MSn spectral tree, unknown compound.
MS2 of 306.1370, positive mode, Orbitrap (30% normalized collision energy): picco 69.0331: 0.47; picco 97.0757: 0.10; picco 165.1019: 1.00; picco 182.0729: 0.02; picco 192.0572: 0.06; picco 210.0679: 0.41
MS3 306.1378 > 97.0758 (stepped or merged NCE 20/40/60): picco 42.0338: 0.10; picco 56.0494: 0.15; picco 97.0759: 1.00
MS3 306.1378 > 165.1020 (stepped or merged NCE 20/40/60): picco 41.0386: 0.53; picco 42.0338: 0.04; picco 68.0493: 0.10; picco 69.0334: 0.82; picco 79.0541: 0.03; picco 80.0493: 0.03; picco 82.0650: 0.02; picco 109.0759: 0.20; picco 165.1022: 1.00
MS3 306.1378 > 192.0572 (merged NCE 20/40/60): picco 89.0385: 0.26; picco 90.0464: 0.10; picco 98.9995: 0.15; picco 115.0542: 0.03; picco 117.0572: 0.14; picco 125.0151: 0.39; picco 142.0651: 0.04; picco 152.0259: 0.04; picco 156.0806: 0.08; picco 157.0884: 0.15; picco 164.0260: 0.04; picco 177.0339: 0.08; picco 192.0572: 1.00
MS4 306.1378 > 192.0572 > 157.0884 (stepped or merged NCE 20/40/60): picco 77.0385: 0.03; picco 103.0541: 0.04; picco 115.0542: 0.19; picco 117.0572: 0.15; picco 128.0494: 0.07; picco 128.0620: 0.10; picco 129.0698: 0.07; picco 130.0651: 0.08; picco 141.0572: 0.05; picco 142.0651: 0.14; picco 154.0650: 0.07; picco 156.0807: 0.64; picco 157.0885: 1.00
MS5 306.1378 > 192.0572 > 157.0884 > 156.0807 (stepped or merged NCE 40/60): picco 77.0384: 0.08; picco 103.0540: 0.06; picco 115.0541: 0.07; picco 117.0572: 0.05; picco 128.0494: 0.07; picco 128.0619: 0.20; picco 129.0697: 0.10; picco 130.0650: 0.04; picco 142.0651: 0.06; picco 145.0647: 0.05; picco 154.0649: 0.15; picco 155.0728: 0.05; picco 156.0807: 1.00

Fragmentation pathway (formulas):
C16H21ClN3O+ -(C11H12ClNO)-> C5H9N2+
C16H21ClN3O+ -(C7H8ClN)-> C9H13N2O+
C16H21ClN3O+ -(C5H10N2O)-> C11H11ClN+ -(Cl)-> C11H11N+ -(H)-> C11H10N+
Adduct	[M+H]+
Formula	C16H20ClN3O
Smiles	Cc1cc(C)n(CC(C)C(=O)Nc2cc(Cl)ccc2C)n1
